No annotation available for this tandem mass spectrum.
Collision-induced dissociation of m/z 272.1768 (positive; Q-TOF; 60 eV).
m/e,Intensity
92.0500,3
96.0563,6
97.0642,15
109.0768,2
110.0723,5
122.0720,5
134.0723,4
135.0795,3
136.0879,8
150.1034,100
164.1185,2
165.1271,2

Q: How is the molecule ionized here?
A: [M+H]+
Q: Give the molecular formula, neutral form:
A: C16H21N3O
Q: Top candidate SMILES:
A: Cc1cccc(OCc2nnc3n2CC(C)(C)CC3)c1
Q: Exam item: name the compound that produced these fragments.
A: 6,6-dimethyl-3-[(3-methylphenoxy)methyl]-5H,6H,7H,8H-[1,2,4]triazolo[4,3-a]pyridine
